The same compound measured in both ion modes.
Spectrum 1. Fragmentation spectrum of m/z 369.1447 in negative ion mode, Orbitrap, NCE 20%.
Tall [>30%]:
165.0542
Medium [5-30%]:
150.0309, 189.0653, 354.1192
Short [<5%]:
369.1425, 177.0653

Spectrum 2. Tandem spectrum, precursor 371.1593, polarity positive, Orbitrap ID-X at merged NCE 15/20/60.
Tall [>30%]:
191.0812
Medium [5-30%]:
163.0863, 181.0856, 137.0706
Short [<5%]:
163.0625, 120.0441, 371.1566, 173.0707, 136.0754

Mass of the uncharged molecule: 370.1520 from 369.1447 as [M-H]-; 370.1520 from 371.1593 as [M+H]+.
1. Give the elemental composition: C20H22N2O5
2. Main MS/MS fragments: from the [M-H]- precursor, 354.1192 C19H18N2O5-; 189.0653 C10H9N2O2-; 177.0653 C9H9N2O2-; 165.0542 C9H9O3-; 150.0309 C8H6O3-
3. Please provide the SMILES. COc1ccc(C(=O)CCNc2ccc3c(c2)OC(C)C(=O)N3)cc1OC
4. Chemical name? 7-{[3-(3,4-dimethoxyphenyl)-3-oxopropyl]amino}-2-methyl-2H-1,4-benzoxazin-3(4H)-one
